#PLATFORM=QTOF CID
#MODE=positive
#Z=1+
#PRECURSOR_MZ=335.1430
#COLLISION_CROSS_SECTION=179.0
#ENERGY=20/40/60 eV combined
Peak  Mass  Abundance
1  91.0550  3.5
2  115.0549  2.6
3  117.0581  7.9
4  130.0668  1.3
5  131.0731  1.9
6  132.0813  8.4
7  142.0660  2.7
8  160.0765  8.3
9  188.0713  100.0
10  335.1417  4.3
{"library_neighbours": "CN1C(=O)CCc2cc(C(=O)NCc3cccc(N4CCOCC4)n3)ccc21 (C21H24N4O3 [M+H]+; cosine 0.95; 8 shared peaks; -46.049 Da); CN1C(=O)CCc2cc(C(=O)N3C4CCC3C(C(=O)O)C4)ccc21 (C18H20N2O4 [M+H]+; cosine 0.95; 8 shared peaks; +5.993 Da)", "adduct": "[M+H]+", "candidate_formulas": "C12H25F3N2OS2 (-0.9 ppm), C17H22N2O3S (+1.8 ppm), C15H19FN6S (-5.6 ppm), C9H21ClF2N6O3 (+7.6 ppm), C12H26ClF2N2O2P (-9.4 ppm); 63 CHNOPSFCl formulas within 10 ppm", "formula": "C17H22N2O3S", "precursor_ion": "C17H23N2O3S+", "rdbe": "8", "smiles": "CC1CN(C(=O)c2ccc3c(c2)CCC(=O)N3C)CCS(=O)C1"}
